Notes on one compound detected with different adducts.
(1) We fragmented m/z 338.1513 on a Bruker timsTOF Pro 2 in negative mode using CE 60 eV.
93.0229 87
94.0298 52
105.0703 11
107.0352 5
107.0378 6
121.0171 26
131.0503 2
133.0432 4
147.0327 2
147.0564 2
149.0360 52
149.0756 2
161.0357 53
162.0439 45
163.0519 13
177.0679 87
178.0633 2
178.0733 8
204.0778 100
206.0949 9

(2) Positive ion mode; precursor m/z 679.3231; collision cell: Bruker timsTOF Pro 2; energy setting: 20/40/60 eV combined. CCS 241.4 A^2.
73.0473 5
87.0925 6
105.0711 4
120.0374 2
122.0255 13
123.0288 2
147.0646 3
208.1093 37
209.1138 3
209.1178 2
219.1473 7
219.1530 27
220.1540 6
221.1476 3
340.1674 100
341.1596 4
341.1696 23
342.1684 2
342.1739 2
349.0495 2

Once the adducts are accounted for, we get 339.1586 from 338.1513 as [M-H]-; 339.1579 from 679.3231 as [2M+H]+.
Question: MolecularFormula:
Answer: C19H21N3O3
Question: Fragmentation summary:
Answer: from the [2M+H]+ precursor, 340.1674 C19H22N3O3+; 219.1473 C13H19N2O+; 208.1093 C10H14N3O2+; 122.0255 C6H4NO2+; 87.0925 C4H11N2+
Question: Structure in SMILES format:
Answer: Cc1cccc(CC(=O)N2CCN(C(=O)c3ccc(=O)[nH]c3)CC2)c1
